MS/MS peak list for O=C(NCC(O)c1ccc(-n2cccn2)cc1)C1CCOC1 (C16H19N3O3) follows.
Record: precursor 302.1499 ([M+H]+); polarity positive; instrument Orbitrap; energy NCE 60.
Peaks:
intense	71.0487 [C4H7O+] 118.0647 [C8H8N+] 169.0757 [C11H9N2+] 186.1022 [C11H12N3+]
moderate	41.0384 [C3H5+] 43.0540 [C3H7+] 69.0331 [C4H5O+] 91.0539 [C7H7+] 99.0436 [C5H7O2+] 132.0804 [C9H10N+] 142.0647 [C10H8N+] 159.0913 [C10H11N2+]
